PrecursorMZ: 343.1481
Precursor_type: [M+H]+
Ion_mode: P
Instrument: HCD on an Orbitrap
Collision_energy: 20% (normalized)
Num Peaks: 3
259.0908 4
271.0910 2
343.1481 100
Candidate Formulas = C11H24ClFN6OS (+1.0 ppm), C16H23FN2O3S (-1.5 ppm), C13H21F3N2O5 (+1.7 ppm), C16H26ClF3S (+3.6 ppm), C16H20F2N2O4 (+5.0 ppm); 30 CHNOPSFCl formulas within 5 ppm
Formula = C16H23FN2O3S
Groups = tertiary amine; sulfonamide; benzene ring; pyrrolidine; aryl fluoride
Smiles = Cc1cc(F)ccc1S(=O)(=O)NC1CCN(C2CCOCC2)C1
